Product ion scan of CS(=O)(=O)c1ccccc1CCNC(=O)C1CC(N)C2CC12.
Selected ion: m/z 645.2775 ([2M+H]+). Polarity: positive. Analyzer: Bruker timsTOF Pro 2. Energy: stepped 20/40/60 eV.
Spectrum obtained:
big peaks [> 30 %]:
183.048 [C9H11O2S+], 323.142 [C16H23N2O3S+]
mid-size peaks [5–30 %]:
200.074 [C9H14NO2S+], 226.054 [C10H12NO3S+], 306.116 [C16H20NO3S+]
small peaks [≤ 5 %]:
185.043
